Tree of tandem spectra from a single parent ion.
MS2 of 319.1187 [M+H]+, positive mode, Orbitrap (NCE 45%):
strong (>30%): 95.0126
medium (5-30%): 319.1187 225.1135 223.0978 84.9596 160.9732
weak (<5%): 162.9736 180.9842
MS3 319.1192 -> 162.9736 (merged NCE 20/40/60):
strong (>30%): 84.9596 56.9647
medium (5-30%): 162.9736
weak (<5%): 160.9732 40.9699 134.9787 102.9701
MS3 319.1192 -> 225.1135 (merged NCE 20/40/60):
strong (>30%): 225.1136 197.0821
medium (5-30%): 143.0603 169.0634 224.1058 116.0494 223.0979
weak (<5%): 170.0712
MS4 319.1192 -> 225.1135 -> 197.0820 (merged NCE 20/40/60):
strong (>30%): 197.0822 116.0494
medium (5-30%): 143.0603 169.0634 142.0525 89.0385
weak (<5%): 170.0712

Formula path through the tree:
C18H15N4O2+ -(C5H2O2)-> C13H13N4+ -(C2H4)-> C11H9N4+
Question: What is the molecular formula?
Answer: C18H14N4O2
Question: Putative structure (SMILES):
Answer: N#Cc1cccc(-c2cn3c(n2)N(C(=O)c2ccoc2)CCC3)c1
Question: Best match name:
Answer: 3-[8-(FURAN-3-CARBONYL)-5H,6H,7H,8H-IMIDAZO[1,2-A]PYRIMIDIN-2-YL]BENZONITRILE
